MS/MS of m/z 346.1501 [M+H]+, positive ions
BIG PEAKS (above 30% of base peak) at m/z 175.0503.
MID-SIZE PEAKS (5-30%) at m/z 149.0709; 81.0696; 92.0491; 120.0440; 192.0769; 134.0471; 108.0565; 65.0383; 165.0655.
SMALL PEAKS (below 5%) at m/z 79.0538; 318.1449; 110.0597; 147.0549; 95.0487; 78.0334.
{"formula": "C16H19N5O4", "precursor_ion": "C16H20N5O4+", "fragments": "120.0440 C7H6NO+, 92.0491 C6H6N+, 81.0696 C6H9+", "rdbe": "10", "smiles": "COc1ccc(C(=O)NC2CCC(C(=O)O)CC2)cc1-n1cnnn1", "instrument": "Orbitrap ID-X", "collision_energy": "stepped or merged NCE 15/20/60"}
